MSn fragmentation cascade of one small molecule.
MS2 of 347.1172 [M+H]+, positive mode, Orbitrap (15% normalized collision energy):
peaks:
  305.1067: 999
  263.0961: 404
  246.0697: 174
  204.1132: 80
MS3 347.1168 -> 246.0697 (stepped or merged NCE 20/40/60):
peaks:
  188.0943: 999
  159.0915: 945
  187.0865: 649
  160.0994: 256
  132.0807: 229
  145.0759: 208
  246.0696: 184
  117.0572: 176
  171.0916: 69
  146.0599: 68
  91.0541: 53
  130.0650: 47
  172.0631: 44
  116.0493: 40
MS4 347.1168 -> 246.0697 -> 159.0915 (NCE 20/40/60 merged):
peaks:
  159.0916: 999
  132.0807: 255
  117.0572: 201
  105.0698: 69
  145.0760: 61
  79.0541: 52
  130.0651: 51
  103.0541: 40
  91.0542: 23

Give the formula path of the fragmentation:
C16H19N4O3S+ -(C4H7NO2)-> C12H12N3OS+ -(C2HNOS)-> C10H11N2+
formula	C16H18N4O3S
smiles	CC(=O)NC1=NN(C(C)=O)C2(S1)C(=O)N(C)c1c(C)cc(C)cc12
